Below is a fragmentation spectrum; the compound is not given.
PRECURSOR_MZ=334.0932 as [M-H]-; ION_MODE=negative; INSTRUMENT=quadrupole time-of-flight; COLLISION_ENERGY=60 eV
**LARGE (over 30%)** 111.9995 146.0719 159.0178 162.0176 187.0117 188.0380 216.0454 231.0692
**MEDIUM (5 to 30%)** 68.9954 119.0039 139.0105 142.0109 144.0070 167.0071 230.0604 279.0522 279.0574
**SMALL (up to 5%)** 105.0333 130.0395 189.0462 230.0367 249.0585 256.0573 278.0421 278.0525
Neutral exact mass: 335.0994. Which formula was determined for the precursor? C15H11F3N5O-. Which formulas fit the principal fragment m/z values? 279.0574 C14H6FN5O-, 167.0071 C7HF2N2O-, 159.0178 C6H2F3N2-, 146.0719 C8H8N3-, 139.0105 C6HF2N2-. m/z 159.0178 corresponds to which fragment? C6H2F3N2-. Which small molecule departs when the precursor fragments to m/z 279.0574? CH5F2. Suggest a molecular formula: C15H12F3N5O. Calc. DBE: 11. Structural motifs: amide; pyridine; pyrazole; trifluoromethyl. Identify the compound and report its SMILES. Cc1nn(C)c2ncc(C(=O)Nc3cc(C(F)(F)F)ccn3)cc12.
